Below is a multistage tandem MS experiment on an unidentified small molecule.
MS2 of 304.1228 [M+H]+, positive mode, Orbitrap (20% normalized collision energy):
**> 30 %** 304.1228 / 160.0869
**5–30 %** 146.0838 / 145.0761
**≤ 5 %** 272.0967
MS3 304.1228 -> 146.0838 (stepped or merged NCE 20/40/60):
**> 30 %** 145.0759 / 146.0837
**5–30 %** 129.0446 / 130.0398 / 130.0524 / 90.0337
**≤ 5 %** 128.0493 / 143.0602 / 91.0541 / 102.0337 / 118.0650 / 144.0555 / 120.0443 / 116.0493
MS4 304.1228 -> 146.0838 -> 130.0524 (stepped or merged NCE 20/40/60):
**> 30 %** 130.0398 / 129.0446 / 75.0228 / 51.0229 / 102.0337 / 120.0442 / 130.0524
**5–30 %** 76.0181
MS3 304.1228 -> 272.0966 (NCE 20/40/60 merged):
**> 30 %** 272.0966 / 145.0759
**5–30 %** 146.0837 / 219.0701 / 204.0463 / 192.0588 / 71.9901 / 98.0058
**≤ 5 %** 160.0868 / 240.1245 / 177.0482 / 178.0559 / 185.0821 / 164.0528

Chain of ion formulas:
C14H18N5OS+ -(CH4O)-> C13H14N5S+
Elemental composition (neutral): C14H17N5OS. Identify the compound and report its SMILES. COCCc1nnc2sc(-c3ccc(N(C)C)cc3)nn12.
